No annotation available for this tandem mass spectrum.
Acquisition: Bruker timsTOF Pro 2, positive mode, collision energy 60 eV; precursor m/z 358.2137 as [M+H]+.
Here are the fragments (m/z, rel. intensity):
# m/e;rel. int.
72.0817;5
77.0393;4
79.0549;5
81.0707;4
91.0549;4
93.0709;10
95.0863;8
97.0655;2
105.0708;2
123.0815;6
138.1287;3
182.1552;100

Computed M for [M+H]+: 358.2137 - 1.0073 = 357.2064
Taking C20H27N3O3 from the 40 candidates at 10 ppm (+3.3 ppm error, RDBE 9).
Annotated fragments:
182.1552 C11H20NO+, loss of C9H8N2O2
123.0815 C8H11O+, loss of C12H17N3O2
95.0863 C7H11+, loss of C13H17N3O3
93.0709 C7H9+, loss of C13H19N3O3
79.0549 C6H7+, loss of C14H21N3O3
Substructures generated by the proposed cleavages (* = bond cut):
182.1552 *C(C)N1CCCC2(CCOCC2)C1
79.0549 *c1ccccc1*
The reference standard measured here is 4-(2-{9-oxa-2-azaspiro[5.5]undecan-2-yl}propanoyl)-1,2,3,4-tetrahydroquinoxalin-2-one, C20H27N3O3, CC(C(=O)N1CC(=O)Nc2ccccc21)N1CCCC2(CCOCC2)C1.
Stereochemistry: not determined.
